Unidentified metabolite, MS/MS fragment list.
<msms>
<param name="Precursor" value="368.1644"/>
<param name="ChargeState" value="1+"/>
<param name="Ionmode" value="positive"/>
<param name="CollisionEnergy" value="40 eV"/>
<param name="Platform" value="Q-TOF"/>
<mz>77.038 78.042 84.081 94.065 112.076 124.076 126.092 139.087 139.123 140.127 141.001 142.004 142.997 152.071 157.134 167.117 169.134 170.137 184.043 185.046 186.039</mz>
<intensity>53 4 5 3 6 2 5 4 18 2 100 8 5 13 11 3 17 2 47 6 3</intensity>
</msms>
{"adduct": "[M+H]+", "formula": "C17H25N3O4S", "groups": "amide, sulfonamide, benzene ring, piperidine", "smiles": "C1CCN(C(=O)CN(C)S(=O)(=O)c2ccccc2)CC1C(=O)NCC"}
